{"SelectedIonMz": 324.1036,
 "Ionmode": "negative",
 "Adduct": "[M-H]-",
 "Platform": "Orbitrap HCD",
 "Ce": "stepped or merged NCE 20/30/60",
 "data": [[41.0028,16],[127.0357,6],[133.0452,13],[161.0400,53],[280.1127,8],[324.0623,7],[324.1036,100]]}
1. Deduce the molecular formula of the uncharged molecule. C19H16FNO3
2. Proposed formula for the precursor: C19H15FNO3-
3. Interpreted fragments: 280.1127 C18H15FNO-; 133.0452 C9H6F-
4. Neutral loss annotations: CO2 (carbon dioxide) to 280.1127
5. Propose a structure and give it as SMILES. O=C(O)c1ccc(CNCc2ccc(-c3ccccc3F)o2)cc1
